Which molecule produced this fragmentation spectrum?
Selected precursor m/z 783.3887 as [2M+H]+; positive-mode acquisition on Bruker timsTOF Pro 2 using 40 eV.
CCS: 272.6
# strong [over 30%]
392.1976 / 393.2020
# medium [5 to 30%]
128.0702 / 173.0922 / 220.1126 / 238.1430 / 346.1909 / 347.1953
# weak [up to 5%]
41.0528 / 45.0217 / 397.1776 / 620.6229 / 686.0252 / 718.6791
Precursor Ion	C46H51N6O6+
Formula	C23H25N3O3
Smiles	O=C(CN1CCCC1C(=O)O)NCC(c1ccccc1)c1c[nH]c2ccccc12
